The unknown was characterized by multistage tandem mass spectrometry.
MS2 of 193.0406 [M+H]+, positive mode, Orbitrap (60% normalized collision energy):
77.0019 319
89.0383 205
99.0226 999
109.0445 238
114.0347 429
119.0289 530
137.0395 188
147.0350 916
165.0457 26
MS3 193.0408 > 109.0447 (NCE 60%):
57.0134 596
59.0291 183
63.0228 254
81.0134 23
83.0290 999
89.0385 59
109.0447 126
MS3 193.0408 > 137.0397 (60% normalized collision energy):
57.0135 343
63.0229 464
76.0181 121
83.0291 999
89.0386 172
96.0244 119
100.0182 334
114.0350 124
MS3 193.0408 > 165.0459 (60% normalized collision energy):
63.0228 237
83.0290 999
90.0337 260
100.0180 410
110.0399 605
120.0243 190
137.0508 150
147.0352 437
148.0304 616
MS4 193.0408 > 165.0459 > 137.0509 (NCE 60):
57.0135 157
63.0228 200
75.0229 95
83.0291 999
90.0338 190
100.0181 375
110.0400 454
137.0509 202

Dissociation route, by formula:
C9H6FN2O2+ -(CN2O)-> C8H6FO+
C9H6FN2O2+ -(CO)-> C8H6FN2O+ -(CO)-> C7H6FN2+
Q: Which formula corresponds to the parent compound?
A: C9H5FN2O2
Q: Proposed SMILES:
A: O=C(O)c1cc2ccc(F)cc2nn1
